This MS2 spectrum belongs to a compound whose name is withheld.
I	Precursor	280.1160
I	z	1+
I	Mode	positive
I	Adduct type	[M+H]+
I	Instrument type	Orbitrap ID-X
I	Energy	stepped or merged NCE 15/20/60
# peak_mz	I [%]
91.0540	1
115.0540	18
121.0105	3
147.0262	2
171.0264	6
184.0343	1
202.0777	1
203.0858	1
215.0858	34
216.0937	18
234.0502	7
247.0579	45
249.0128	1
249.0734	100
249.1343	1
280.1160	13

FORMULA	C18H17NS
SMILES	CNCc1ccccc1Sc1cccc2ccccc12
NAME	IFN alpha-IFNAR-IN-1
